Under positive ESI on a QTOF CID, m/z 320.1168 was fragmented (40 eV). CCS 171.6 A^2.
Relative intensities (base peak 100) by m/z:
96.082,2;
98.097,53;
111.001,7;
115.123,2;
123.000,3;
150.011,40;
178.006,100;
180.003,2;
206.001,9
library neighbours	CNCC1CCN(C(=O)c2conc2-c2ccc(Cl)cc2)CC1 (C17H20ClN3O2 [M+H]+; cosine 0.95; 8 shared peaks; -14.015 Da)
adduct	[M+H]+
neutral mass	319.1088
formula	C16H18ClN3O2
fragments	206.001 C10H5ClNO2+, 178.006 C9H5ClNO+, 150.011 C8H5ClN+, 111.001 C6H4Cl+, 98.097 C6H12N+
rdbe	9
smiles	c1(-c2nocc2C(=O)N2CCC(CN)CC2)ccc(Cl)cc1
